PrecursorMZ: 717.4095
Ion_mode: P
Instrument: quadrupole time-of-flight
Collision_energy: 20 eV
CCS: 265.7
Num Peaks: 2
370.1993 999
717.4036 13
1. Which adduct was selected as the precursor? [2M+Na]+
2. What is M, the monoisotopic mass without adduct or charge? 347.2097
3. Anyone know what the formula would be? C20H29NO4
4. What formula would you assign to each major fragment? 370.1993 C20H29NNaO4+
